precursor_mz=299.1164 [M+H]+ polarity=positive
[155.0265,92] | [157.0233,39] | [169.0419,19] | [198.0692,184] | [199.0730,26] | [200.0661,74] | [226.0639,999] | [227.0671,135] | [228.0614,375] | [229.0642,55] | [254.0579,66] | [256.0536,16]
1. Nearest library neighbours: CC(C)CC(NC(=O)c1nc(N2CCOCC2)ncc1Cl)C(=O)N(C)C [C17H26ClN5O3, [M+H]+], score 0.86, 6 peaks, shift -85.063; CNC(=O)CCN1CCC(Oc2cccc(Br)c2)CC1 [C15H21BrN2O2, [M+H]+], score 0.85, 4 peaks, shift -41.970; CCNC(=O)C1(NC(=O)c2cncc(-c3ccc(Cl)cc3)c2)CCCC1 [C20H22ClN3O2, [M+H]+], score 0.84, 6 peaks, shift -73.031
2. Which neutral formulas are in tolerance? C11H20ClFN2O4 (-1.5 ppm), C14H19ClN2O3 (+2.4 ppm), C9H20Cl2N6O (+5.2 ppm), C12H16ClFN6 (-6.0 ppm), C11H19FO8 (+9.2 ppm); 38 CHNOPSFCl formulas within 10 ppm
3. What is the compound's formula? C14H19ClN2O3
4. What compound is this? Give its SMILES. CCNC(=O)C(C)NC(=O)COc1ccc(Cl)cc1C
5. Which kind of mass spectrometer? Bruker timsTOF Pro 2
6. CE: 20 eV
7. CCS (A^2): 173.9
